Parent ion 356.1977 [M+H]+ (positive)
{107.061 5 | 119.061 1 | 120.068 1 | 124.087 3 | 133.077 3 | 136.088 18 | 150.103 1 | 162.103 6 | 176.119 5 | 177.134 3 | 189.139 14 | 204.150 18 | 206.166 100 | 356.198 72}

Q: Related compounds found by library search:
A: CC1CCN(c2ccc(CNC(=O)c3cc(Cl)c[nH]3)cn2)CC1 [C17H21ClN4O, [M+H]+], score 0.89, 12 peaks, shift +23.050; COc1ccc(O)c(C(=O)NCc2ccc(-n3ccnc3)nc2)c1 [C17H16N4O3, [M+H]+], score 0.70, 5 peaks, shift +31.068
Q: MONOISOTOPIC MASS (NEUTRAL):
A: 355.1896
Q: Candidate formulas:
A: C15H28F3N3OS (-0.3 ppm), C20H25N3O3 (+2.3 ppm), C11H30N7O2PS (-4.2 ppm), C15H34ClN3S2 (+6.1 ppm), C17H27ClFN5 (-9.8 ppm); 43 CHNOPSFCl formulas within 10 ppm
Q: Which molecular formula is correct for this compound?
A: C20H25N3O3
Q: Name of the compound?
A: 2-hydroxy-5-methoxy-N-{[6-(4-methylpiperidin-1-yl)pyridin-3-yl]methyl}benzamide
Q: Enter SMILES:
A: COc1ccc(O)c(C(=O)NCc2ccc(N3CCC(C)CC3)nc2)c1
Q: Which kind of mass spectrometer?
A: Bruker timsTOF Pro 2
Q: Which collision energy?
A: stepped 20/40/60 eV
Q: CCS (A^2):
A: 197.2
